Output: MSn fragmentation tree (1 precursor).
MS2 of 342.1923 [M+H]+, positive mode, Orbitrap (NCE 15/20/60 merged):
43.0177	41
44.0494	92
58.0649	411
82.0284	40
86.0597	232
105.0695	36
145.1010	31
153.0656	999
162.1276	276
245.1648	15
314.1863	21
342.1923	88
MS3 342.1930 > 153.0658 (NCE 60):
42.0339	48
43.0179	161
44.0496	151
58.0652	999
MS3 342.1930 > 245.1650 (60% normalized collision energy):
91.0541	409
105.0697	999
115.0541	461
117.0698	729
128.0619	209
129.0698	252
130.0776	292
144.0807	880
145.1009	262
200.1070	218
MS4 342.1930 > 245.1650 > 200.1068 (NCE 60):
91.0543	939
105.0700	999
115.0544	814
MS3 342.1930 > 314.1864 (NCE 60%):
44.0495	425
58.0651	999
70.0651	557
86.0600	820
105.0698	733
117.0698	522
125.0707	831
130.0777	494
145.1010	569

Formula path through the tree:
C18H24N5O2+ -(N2)-> C18H24N3O2+
Molecular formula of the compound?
C18H23N5O2
Structure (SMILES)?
Cc1ccccc1C1CCN(C(=O)c2cn(CC(=O)N(C)C)nn2)C1
